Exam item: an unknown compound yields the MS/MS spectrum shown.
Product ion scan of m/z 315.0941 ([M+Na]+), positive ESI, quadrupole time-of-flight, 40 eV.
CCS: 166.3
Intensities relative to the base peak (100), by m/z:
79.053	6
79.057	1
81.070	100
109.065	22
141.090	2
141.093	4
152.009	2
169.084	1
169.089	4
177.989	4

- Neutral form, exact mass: 292.1035
- Precursor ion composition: C12H15F3N2NaO3+
- Which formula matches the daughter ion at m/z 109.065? C7H9O+
- Which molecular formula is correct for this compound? C12H15F3N2O3
- IHD? 5
- Annotation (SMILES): C1CC(C)(C)OC1CNC(=O)c1ncoc1C(F)(F)F
